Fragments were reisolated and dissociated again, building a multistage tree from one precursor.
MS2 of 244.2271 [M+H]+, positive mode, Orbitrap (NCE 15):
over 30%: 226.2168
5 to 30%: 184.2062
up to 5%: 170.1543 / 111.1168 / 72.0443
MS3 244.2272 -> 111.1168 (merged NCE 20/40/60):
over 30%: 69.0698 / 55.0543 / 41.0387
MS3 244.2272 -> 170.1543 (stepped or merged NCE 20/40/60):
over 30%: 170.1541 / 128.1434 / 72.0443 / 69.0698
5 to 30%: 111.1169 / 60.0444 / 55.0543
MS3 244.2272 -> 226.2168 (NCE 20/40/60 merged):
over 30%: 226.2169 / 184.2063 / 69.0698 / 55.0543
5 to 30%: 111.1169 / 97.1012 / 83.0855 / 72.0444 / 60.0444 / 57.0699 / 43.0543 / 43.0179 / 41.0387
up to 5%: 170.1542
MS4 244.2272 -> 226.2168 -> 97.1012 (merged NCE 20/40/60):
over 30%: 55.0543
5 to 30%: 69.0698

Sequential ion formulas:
C14H30NO2+ -(C6H15NO2)-> C8H15+
C14H30NO2+ -(C4H10O)-> C10H20NO+
C14H30NO2+ -(H2O)-> C14H28NO+ -(C7H15NO)-> C7H13+
{"formula": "C14H29NO2", "class": "Organooxygen compounds / Alcohols and polyols", "smiles": "CC(=O)NCCCCCCCCCC(C)(C)O"}
